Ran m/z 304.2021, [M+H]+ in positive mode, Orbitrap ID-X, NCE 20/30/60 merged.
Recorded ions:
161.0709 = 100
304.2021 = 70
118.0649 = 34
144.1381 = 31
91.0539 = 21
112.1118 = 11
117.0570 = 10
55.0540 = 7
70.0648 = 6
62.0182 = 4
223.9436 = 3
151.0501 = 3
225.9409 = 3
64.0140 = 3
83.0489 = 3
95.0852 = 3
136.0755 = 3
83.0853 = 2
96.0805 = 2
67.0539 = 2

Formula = C17H25N3O2
Smiles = COC1CCN(C(=O)Nc2cccc(C3CC3)n2)CC1(C)C
